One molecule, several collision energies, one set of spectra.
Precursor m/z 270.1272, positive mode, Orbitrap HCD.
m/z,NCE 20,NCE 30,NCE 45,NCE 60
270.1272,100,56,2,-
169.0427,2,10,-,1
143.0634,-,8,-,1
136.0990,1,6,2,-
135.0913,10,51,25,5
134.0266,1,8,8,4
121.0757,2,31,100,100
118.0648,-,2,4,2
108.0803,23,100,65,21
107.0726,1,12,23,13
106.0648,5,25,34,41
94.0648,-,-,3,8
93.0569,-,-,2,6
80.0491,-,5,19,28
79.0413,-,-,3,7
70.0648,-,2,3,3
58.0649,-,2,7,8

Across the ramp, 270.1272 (C12H20N3O2S+) is the base peak at the low end and 121.0757 (C7H9N2+) at the high end.
{"adduct": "[M+H]+", "fragments": "169.0427 C7H9N2OS+; 135.0913 C8H11N2+; 121.0757 C7H9N2+; 108.0803 C7H10N+; 107.0726 C7H9N+; 106.0648 C7H8N+; 80.0491 C5H6N+", "formula": "C12H19N3O2S", "smiles": "CC(c1cccnc1)N(C)S(=O)(=O)N1CCCC1"}
